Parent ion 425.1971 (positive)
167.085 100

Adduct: [M+H]+
Neutral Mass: 424.1899
Candidate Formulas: C26H24N4O2 (-0.2 ppm), C19H24N10S (-1.9 ppm), C15H26F6N4O3 (-2.6 ppm); 71 CHNOPSFCl formulas within 5 ppm
Formula: C26H24N4O2
Fragments: 167.085 C13H11+
Smiles: O=C(c1n[nH]c(=O)c2ccccc12)N1CCN(C(c2ccccc2)c2ccccc2)CC1
Instrument: Orbitrap ID-X
Collision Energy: NCE 15%
